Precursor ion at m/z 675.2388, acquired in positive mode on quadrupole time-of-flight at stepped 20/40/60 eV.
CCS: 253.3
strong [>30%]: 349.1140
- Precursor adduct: [2M+Na]+
- So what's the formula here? C16H17F3N2O2
